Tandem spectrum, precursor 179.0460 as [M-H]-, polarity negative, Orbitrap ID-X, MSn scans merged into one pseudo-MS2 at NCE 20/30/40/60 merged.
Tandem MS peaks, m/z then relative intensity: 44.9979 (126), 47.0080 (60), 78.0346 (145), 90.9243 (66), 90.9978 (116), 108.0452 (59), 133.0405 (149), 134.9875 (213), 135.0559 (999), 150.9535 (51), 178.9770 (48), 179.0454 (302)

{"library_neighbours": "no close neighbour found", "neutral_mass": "180.0535", "formula": "C8H8N2O3", "class": "Carboxylic acids and derivatives / Amino acids, peptides, and analogues", "groups": "carboxylic acid; amide; pyridine", "smiles": "O=C(O)CNC(=O)c1cccnc1", "name": "Nicotinuric acid"}
